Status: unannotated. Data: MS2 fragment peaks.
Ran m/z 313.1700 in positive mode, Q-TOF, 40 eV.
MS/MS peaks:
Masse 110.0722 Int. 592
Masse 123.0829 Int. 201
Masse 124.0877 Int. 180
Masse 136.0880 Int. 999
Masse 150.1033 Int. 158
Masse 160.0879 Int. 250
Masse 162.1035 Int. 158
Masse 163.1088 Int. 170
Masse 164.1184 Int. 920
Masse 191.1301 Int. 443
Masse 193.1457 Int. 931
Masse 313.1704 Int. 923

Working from [M+H]+: M = 313.1700 - 1.0073 = 312.1627 Da.
Mass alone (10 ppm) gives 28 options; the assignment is C14H24N4O2S, error +2.3 ppm, RDBE 5.
Fragment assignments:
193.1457 C10H17N4+, loss of C4H8O2S
191.1301 C10H15N4+, loss of C4H10O2S
164.1184 C9H14N3+, loss of C5H11NO2S
162.1035 C9H12N3+, loss of C5H13NO2S
160.0879 C9H10N3+, loss of C5H15NO2S
150.1033 C8H12N3+, loss of C6H13NO2S
136.0880 C7H10N3+, loss of C7H15NO2S
124.0877 C6H10N3+, loss of C8H15NO2S
110.0722 C5H8N3+, loss of C9H17NO2S
Parts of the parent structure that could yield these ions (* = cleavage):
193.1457 *N1CCCC(c2nnc3n2CCC3)C1
191.1301 *N1CCCC(c2nnc3n2CCC3)C1
124.0877 *C(*)c1nnc2n1CCC2
110.0722 *c1nnc2n1CCC2
Match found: C14H24N4O2S / CC(C)CS(=O)(=O)N1CCCC(c2nnc3n2CCC3)C1
